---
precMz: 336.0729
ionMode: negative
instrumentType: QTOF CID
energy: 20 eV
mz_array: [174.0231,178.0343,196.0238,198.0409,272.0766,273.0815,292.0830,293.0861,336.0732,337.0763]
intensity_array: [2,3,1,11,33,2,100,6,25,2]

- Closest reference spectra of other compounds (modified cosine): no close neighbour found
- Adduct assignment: [M-H]-
- Deduce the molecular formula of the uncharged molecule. C13H17F2NO5S
- Assign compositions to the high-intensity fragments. 292.0830 C12H16F2NO3S-, 272.0766 C12H15FNO3S-, 178.0343 C6H9FNO2S-
- Substructures: carboxylic acid; sulfonamide; furan
- Can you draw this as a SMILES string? Cc1oc(C)c(S(=O)(=O)NCC2CCCC2(F)F)c1C(=O)O
